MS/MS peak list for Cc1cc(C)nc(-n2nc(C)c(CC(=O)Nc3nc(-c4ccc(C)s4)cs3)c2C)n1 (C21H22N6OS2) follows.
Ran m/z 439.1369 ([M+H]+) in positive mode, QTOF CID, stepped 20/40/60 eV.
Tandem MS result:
[243.1257,100] [C13H15N4O+] [439.1387,25] [C21H23N6OS2+] [215.1301,18] [C12H15N4+] [174.1036,10] [197.0211,4] [188.1194,3] [198.1036,2] [C12H12N3+]
